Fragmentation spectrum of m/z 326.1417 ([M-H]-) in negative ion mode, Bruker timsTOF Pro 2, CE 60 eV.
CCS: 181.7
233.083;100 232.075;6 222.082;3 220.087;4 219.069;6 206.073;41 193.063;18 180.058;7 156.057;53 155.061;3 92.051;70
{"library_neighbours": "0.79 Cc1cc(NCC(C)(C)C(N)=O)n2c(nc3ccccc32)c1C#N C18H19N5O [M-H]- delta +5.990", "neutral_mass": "327.1484", "formula": "C20H17N5", "groups": "nitrile; benzene ring; pyridine; imidazole", "smiles": "Cc1cc(NCCc2ccccn2)n2c(nc3ccccc32)c1C#N"}
